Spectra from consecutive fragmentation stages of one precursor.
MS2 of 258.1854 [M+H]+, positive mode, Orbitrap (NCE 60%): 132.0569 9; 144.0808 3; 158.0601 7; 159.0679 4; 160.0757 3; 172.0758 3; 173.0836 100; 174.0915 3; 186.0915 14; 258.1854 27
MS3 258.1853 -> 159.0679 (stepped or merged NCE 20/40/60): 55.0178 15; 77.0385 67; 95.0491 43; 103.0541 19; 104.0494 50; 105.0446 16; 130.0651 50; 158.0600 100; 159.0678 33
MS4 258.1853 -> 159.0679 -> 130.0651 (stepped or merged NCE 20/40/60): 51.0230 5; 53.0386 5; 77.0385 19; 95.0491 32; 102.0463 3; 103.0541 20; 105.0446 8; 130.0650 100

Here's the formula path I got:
C17H24NO+ -(C7H15)-> C10H9NO+ -(CHO)-> C9H8N+
formula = C17H23NO
smiles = CCCCCCCc1cc(=O)c2ccccc2n1C
name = Schinifoline
